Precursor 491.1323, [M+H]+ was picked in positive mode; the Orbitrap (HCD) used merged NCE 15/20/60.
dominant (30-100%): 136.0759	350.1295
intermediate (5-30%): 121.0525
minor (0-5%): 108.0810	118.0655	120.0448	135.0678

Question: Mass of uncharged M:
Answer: 490.1232
Question: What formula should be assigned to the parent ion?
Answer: C23H27N2O6S2+
Question: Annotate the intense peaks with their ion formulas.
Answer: 350.1295 C17H22N2O4S+, 136.0759 C8H10NO+, 121.0525 C7H7NO+, 120.0448 C7H6NO+
Question: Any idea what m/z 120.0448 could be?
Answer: C7H6NO+
Question: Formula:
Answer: C23H26N2O6S2
Question: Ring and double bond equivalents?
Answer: 12
Question: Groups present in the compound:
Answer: alcohol; methoxy; aniline nitrogen; sulfonamide; benzene ring
Question: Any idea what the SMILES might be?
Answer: COc1ccccc1N(CC(O)CN(c1ccccc1)S(C)(=O)=O)S(=O)(=O)c1ccccc1
Question: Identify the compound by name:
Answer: N-{2-hydroxy-3-[(methylsulfonyl)(phenyl)amino]propyl}-N-(2-methoxyphenyl)benzenesulfonamide
